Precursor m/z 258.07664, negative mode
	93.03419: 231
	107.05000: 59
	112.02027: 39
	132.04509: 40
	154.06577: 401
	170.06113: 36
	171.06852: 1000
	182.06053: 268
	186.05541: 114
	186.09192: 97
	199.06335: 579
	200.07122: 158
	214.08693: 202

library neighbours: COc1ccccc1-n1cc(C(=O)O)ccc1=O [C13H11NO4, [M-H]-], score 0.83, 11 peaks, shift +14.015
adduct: [M-H]-
formula: C14H13NO4
precursor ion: C14H12NO4-
fragments: 214.08693 C13H12NO2-, 200.07122 C12H10NO2-, 199.06335 C12H9NO2-, 186.09192 C12H12NO-, 186.05541 C11H8NO2-, 182.06053 C12H8NO-, 171.06852 C11H9NO-, 154.06577 C11H8N-
smiles: COc1ccc(C)cc1-n1cc(C(=O)O)ccc1=O
name: 1-(2-methoxy-5-methylphenyl)-6-oxo-1,6-dihydropyridine-3-carboxylic acid
instrument: Orbitrap ID-X
collision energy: NCE 30
